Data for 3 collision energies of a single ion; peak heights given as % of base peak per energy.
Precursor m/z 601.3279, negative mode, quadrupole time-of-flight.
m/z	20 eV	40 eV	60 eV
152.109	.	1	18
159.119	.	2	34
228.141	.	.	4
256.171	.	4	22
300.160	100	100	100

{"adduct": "[2M-H]-", "fragments": "300.160 C18H22NO3-, 256.171 C17H22NO-, 159.119 C12H15-, 152.109 C9H14NO-", "formula": "C18H23NO3", "smiles": "O=C(O)CC(c1ccccc1)C1CCN(C(=O)C2CC2)CC1", "name": "3-(1-cyclopropanecarbonylpiperidin-4-yl)-3-phenylpropanoic acid"}
